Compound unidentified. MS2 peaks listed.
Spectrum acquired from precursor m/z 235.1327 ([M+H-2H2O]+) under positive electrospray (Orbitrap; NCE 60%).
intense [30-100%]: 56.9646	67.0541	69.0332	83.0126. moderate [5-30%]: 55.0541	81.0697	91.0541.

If [M+H-2H2O]+ is correct, the neutral compound is 235.1327 + 35.0139 = 270.1466 Da.
Accurate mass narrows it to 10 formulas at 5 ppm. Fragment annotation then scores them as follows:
C14H22O5 -0.6 ppm, 87%
C9H23ClN4O3 +2.5 ppm, 67%
C8H23N4O4P +3.2 ppm, 78%
C11H23FO6 -4.9 ppm, 67%
The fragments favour C14H22O5 (-0.6 ppm; RDBE 4).
Product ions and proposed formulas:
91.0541 C7H7+, loss of C7H12O3
83.0126 C4H3O2+, loss of C10H16O
81.0697 C6H9+, loss of C8H10O3
69.0332 C4H5O+, loss of C10H14O2
67.0541 C5H7+, loss of C9H12O3
55.0541 C4H7+, loss of C10H12O3
Identified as Cc1c(O)cc(CC(O)C(C)C(O)C(C)C)oc1=O (molecular formula C14H22O5).
